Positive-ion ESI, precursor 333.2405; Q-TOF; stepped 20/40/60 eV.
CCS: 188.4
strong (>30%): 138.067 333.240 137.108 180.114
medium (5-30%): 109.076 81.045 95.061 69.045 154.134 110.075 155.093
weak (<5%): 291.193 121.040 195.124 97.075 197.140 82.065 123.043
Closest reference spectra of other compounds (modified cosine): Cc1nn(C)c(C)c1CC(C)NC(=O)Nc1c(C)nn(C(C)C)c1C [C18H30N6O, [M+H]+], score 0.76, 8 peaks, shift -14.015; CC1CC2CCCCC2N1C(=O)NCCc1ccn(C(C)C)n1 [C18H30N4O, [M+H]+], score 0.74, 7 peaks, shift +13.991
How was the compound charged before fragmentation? [M+H]+
Best-fit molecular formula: C17H28N6O
Fragmentation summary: 180.114 C9H14N3O+; 138.067 C6H8N3O+; 137.108 C8H13N2+
Annotation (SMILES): c1(C(CC)NC(=O)Nc2c(C)nn(C(C)C)c2C)cnn(CC)c1
